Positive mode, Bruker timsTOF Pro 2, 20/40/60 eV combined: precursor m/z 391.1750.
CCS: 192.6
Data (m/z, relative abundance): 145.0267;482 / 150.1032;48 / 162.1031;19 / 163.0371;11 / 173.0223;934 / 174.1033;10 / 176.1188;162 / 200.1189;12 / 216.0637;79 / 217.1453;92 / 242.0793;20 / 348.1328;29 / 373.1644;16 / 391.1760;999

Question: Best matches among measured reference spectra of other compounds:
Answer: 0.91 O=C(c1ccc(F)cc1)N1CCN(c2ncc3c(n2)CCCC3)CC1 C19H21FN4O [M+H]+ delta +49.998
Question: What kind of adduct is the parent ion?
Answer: [M+H]+
Question: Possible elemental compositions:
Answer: C20H21F3N4O (+2.5 ppm), C17H27F5O2S (+6.5 ppm), C16H24F2N4O5 (-9.6 ppm); 112 CHNOPSFCl formulas within 10 ppm
Question: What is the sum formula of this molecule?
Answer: C20H21F3N4O
Question: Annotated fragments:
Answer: 217.1453 C12H17N4+, 216.0637 C10H9F3NO+, 176.1188 C10H14N3+, 173.0223 C8H4F3O+, 145.0267 C7H4F3+
Question: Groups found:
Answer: amide, benzene ring, piperazine, pyrimidine, trifluoromethyl
Question: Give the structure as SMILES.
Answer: O=C(c1ccc(C(F)(F)F)cc1)N1CCN(c2ncc3c(n2)CCCC3)CC1
